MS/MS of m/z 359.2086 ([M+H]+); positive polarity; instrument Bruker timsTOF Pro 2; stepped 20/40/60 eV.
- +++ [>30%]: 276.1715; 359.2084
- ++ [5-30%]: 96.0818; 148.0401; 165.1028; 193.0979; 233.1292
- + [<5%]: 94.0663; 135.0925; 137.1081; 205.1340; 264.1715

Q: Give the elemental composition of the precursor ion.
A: C19H27N4O3+
Q: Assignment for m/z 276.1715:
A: C15H22N3O2+
Q: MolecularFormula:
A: C19H26N4O3
Q: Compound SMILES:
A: Cc1cnc(CN2CCC(c3ncc(C(=O)N4CCCCC4)o3)CC2)o1
Q: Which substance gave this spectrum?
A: 1-[(5-methyl-1,3-oxazol-2-yl)methyl]-4-[5-(piperidine-1-carbonyl)-1,3-oxazol-2-yl]piperidine
